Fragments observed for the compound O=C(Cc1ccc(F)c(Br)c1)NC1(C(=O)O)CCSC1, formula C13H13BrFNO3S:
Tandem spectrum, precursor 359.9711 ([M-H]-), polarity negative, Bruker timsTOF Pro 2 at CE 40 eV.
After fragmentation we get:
strong (>30%): 78.9191 [Br-] 146.0285 [C5H8NO2S-]
medium (5-30%): 102.0386 [C4H8NS-] 186.9563 [C7H5BrF-] 212.9366 [C8H3BrFO-] 269.9931 [C11H10BrFNO-]
weak (<5%): 271.0005
Ion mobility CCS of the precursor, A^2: 175.6
